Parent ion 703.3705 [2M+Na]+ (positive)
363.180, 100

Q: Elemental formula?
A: C19H24N4O2
Q: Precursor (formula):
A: C38H48N8NaO4+
Q: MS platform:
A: Bruker timsTOF Pro 2
Q: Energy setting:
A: 20 eV
Q: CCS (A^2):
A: 262.4
